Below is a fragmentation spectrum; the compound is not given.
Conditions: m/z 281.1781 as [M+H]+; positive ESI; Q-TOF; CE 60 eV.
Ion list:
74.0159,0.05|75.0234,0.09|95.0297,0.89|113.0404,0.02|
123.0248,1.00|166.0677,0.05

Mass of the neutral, [M+H]+ basis: 281.1781 - 1.0073 = 280.1708 Da
Candidates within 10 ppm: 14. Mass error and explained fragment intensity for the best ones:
C11H22F2N4O2 -0.9 ppm, 53%
C14H21FN4O +3.2 ppm, 100%
C14H24N4S -4.8 ppm, 58%
C17H20N4 +7.2 ppm, 56%
The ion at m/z 95.0297 discriminates the candidates: C14H21FN4O gives C6H4F+, while C14H24N4S offers no subformula.
Fragment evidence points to C14H21FN4O; deviation +3.2 ppm, 6 rings plus double bonds.
How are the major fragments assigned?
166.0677 C9H9FNO+, loss of C5H13N3
123.0248 C7H4FO+, loss of C7H18N4
95.0297 C6H4F+, loss of C8H18N4O
75.0234 C6H3+, loss of C8H19FN4O
Substructure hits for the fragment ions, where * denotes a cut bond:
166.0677 *CCNC(=O)c1ccc(F)cc1
123.0248 *C(=O)c1ccc(F)cc1
95.0297 *c1ccc(F)cc1
75.0234 *c1ccc(*)cc1
Final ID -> CC(C)CNC(N)=NCCNC(=O)c1ccc(F)cc1 | C14H21FN4O
